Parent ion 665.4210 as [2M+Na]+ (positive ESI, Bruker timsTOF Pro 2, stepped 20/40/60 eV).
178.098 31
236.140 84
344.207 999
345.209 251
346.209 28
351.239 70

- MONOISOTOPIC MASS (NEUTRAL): 321.2165
- What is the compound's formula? C16H27N5O2
- Assign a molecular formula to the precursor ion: C32H54N10NaO4+
- Fragment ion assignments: 344.207 C16H27N5NaO2+; 178.098 C9H12N3O+
- Structure, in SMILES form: CCCC(=O)NCC(=O)N1CCCC1c1nncn1CC(C)C
- Name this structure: N-(2-{2-[4-(2-methylpropyl)-4H-1,2,4-triazol-3-yl]pyrrolidin-1-yl}-2-oxoethyl)butanamide
